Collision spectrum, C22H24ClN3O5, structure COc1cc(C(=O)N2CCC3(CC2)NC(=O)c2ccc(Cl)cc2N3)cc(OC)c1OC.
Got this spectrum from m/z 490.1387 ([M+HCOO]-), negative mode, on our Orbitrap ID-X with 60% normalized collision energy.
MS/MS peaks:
Strong, 30-100%: 41.9984, 205.0172, 210.0770, 221.0486, 233.0486 | Medium, 5-30%: 193.0173, 204.0221, 216.0220
